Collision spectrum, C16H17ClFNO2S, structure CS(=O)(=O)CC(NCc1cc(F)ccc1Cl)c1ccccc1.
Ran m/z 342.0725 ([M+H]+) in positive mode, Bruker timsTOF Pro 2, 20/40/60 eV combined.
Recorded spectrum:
|| m/z || интенсивность || отнесение ||
|| 104.0625 || 100 || C8H8+ ||
|| 183.0481 || 65 || C9H11O2S+ ||
|| 103.0546 || 16 || C8H7+ ||
|| 78.0464 || 13 || C6H6+ ||
|| 91.0546 || 13 || C7H7+ ||
|| 143.0062 || 12 || C7H5ClF+ ||
|| 342.0734 || 9 || C16H18ClFNO2S+ ||
|| 160.0331 || 8 || C7H8ClFN+ ||
|| 120.0572 || 6 ||  ||
|| 121.0650 || 6 ||  ||
|| 119.0496 || 4 ||  ||
|| 78.9848 || 3 || CH3O2S+ ||
|| 77.0385 || 3 || C6H5+ ||
